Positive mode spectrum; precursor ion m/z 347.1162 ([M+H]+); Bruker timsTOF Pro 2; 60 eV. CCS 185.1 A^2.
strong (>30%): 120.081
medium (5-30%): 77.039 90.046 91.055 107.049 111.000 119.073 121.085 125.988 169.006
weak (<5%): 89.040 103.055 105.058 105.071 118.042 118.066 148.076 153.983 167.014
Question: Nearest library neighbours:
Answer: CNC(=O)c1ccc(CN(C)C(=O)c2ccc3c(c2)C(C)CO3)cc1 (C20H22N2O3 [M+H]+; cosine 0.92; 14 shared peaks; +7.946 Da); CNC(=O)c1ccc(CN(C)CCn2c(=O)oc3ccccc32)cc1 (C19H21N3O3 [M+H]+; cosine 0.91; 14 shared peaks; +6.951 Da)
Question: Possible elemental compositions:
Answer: C13H16F2N4O5 (+0.1 ppm), C18H19ClN2O3 (+1.5 ppm), C11H21F2N2O6P (-4.6 ppm); 89 CHNOPSFCl formulas within 10 ppm
Question: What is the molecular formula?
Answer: C18H19ClN2O3
Question: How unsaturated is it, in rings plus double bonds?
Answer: 10
Question: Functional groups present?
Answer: amide, methoxy, benzene ring, aryl chloride
Question: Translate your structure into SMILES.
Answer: CNC(=O)c1ccc(CN(C)C(=O)c2ccc(Cl)cc2OC)cc1
Question: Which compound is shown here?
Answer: 4-chloro-2-methoxy-N-methyl-N-{[4-(methylcarbamoyl)phenyl]methyl}benzamide
